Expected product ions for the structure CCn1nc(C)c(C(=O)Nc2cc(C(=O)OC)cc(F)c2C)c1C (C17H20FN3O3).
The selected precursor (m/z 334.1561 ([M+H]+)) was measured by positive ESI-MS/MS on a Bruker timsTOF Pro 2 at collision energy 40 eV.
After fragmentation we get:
peaks <- data.frame(mass = c(178.0305, 151.0871, 123.0558, 122.0409, 125.1079, 302.1300, 97.0766, 274.0989),
  I = c(100, 31, 21, 9, 8, 7, 5, 3),
  ion = c("C9H5FNO2+", "C8H11N2O+", "C6H7N2O+", "C7H5FN+", "C7H13N2+", "C16H17FN3O2+", "C5H9N2+", "C14H13FN3O2+"))
